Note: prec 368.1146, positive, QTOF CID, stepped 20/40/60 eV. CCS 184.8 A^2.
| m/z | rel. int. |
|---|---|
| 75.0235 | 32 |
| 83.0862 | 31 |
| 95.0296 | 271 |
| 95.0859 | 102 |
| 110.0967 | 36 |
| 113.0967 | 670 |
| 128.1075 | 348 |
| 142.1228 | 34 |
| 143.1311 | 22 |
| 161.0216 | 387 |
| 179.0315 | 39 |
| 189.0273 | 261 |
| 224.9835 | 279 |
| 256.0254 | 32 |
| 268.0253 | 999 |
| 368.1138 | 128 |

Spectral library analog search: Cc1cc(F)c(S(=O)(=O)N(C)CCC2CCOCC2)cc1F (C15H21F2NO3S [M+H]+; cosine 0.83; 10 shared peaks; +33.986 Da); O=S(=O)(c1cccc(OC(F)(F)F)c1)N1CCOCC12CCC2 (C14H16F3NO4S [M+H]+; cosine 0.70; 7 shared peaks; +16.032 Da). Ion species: [M+H]+. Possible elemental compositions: C15H20F3NO4S (+2.2 ppm), C8H21ClF2N7O3P (-7.3 ppm), C14H18N5O5P (+7.5 ppm); 107 CHNOPSFCl formulas within 10 ppm. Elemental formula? C15H20F3NO4S. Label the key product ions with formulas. 268.0253 C9H9F3NO3S+; 224.9835 C7H4F3O3S+; 161.0216 C7H4F3O+; 128.1075 C7H14NO+; 113.0967 C7H13O+. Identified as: N-methyl-N-[2-(oxan-4-yl)ethyl]-3-(trifluoromethoxy)benzene-1-sulfonamide. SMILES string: CN(CCC1CCOCC1)S(=O)(=O)c1cccc(OC(F)(F)F)c1.
